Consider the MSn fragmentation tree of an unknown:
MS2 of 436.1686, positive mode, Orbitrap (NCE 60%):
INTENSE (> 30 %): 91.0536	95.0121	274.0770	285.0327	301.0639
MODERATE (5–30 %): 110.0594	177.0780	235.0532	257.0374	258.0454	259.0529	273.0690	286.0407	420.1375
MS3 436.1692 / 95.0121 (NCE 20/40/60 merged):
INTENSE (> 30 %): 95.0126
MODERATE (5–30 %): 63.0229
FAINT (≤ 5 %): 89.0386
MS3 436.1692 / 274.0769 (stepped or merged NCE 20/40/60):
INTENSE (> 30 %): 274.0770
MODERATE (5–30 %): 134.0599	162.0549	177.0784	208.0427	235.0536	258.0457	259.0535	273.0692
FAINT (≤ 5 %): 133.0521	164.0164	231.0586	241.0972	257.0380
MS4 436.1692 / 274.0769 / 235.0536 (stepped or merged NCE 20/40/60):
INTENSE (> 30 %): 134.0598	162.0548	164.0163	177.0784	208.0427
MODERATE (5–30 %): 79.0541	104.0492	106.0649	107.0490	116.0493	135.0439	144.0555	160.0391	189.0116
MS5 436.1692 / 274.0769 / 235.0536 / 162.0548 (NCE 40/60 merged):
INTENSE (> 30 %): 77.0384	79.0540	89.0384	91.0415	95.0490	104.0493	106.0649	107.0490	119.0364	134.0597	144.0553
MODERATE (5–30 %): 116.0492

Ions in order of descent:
C24H26N3O3S+, minus C10H12NO gives C14H14N2O2S+, minus C3H3 gives C11H11N2O2S+
1. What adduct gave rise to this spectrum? [M+H]+
2. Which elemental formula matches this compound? C24H25N3O3S
3. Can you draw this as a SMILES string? CCN(Cc1ccccc1)C(=O)Cc1csc2nc(-c3ccc(OC)c(OC)c3)cn12
4. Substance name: N-benzyl-2-[6-(3,4-dimethoxyphenyl)imidazo[2,1-b][1,3]thiazol-3-yl]-N-ethylacetamide
